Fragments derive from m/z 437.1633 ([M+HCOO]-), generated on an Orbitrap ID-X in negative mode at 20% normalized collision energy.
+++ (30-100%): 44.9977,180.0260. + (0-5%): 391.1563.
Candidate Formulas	C14H23ClF2N8O (-0.1 ppm), C16H29ClN4O3S (+0.5 ppm), C19H22F2N4O3 (-2.3 ppm), C18H29FO6S (-4.6 ppm); 58 CHNOPSFCl formulas within 5 ppm
Formula	C19H22F2N4O3
Smiles	CC(C)C(=O)N1CCN(C(=O)NCc2cc(-c3ccc(F)cc3F)on2)CC1
